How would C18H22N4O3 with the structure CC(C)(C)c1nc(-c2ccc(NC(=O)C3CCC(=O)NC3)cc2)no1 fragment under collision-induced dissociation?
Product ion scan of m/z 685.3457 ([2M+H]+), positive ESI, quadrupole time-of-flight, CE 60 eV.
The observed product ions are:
MAJOR, >30%: 218.130; 259.120 | MODERATE, 5-30%: 98.061; 126.056; 134.072; 230.093; 242.093; 314.150; 343.177 | MINOR, <5%: 188.082; 326.150
